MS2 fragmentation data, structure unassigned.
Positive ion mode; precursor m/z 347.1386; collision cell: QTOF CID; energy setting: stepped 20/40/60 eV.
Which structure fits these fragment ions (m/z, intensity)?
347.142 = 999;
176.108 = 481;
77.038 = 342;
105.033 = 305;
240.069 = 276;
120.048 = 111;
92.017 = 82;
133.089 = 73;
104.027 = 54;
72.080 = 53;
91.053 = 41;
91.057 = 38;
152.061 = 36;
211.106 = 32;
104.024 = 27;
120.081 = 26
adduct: [M+Na]+
fragments: 240.069 C11H14NO3S+, 176.108 C11H14NO+, 77.038 C6H5+
formula: C16H24N2O3S
rdbe: 6
groups: amide, primary amine, benzene ring
smiles: CCC1CN(C(=O)Cc2ccc(CN)cc2)CC(C)S1(=O)=O
